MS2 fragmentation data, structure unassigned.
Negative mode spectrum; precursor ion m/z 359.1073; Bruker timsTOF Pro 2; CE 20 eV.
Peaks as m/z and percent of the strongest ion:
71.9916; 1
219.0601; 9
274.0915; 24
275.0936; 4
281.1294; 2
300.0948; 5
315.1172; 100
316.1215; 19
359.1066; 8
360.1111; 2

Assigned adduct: [M-H]-. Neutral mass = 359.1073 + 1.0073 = 360.1146 Da.
Accurate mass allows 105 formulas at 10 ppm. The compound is C18H20N2O4S (+0.6 ppm, 10 rings plus double bonds).
Explaining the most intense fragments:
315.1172 C17H19N2O2S-, loss of carbon dioxide (CO2)
300.0948 C16H16N2O2S-, loss of C2H3O2
219.0601 C11H11N2OS-, loss of C7H8O3
Identified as C(=O)(O)c1csc(CNC(=O)C2(c3cccc(OC)c3)CCCC2)n1 (molecular formula C18H20N2O4S).
